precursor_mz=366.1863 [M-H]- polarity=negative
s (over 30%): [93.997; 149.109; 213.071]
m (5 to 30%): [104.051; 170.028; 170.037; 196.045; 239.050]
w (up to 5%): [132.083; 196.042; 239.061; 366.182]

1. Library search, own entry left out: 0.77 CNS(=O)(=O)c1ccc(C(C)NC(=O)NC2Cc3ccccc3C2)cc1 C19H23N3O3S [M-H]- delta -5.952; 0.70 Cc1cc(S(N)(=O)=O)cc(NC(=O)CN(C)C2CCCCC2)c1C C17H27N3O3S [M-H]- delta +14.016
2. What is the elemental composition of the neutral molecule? C18H29N3O3S
3. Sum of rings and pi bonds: 6
4. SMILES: CNS(=O)(=O)c1cccc(C(C)NC(=O)NC2CCC(C)(C)CC2)c1
5. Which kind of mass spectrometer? Bruker timsTOF Pro 2
6. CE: 40 eV
7. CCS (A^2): 190.1
